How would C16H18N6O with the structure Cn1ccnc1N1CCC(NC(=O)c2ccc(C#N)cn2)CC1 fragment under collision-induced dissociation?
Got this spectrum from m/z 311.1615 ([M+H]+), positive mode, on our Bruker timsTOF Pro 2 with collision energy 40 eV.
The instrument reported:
big peaks (>30%): m/z 110.072
mid-size peaks (5-30%): m/z 136.087, 164.119, 207.124
small peaks (<5%): m/z 311.162
Collision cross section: 176.3
